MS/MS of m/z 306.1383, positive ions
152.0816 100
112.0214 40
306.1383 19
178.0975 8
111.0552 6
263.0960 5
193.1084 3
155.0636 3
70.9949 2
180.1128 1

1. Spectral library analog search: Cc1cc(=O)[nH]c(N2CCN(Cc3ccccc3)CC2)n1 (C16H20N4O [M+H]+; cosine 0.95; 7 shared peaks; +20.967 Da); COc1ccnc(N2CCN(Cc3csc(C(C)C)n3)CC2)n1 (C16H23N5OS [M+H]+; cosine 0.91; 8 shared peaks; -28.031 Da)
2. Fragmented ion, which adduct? [M+H]+
3. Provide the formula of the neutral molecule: C14H19N5OS
4. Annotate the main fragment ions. 263.0960 C12H15N4OS+, 193.1084 C9H13N4O+, 178.0975 C9H12N3O+, 155.0636 C7H11N2S+, 152.0816 C7H10N3O+, 112.0214 C5H6NS+, 111.0552 C5H7N2O+
5. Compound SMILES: COc1cc(N2CCN(Cc3csc(C)n3)CC2)ncn1
6. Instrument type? Orbitrap ID-X
7. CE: NCE 30%
